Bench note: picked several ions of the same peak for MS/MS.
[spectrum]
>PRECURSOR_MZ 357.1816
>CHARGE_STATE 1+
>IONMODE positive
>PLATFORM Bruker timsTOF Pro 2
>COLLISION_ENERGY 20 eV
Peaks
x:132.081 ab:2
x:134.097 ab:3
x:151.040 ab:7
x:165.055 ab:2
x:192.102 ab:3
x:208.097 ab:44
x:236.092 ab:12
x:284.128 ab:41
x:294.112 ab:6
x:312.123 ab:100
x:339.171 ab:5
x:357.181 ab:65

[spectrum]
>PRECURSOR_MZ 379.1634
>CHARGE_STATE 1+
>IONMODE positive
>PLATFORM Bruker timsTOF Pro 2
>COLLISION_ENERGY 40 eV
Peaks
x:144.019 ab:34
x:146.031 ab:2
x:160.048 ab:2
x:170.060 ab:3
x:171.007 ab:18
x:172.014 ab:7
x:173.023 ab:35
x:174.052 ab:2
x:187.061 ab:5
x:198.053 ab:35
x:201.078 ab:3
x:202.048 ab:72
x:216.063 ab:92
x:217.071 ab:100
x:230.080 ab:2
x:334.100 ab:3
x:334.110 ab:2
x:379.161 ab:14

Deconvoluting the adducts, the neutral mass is 356.1743 from 357.1816 as [M+H]+, 356.1742 from 379.1634 as [M+Na]+.
- What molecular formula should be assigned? C20H24N2O4
- Which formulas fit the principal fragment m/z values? from the [M+H]+ precursor, 312.123 C18H18NO4+, 284.128 C17H18NO3+, 236.092 C12H14NO4+, 208.097 C11H14NO3+, 151.040 C8H7O3+
- Structure, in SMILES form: COc1cccc(C(=O)N(C)C)c1OCC(=O)Nc1cccc(C)c1C
- What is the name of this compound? 2-{[(2,3-dimethylphenyl)carbamoyl]methoxy}-3-methoxy-N,N-dimethylbenzamide
